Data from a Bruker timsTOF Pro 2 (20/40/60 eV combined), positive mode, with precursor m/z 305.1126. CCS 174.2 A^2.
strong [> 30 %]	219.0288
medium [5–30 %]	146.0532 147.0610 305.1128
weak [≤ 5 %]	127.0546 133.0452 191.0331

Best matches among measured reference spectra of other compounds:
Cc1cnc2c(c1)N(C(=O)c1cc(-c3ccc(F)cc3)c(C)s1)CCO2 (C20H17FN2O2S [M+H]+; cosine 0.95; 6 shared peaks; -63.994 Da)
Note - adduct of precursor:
[M+H]+
Best-fit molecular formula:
C16H17FN2OS
Functional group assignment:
amide, primary amine, benzene ring, pyrrolidine, thiophene, aryl fluoride
Structure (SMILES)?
Cc1sc(C(=O)N2CCC(N)C2)cc1-c1ccc(F)cc1
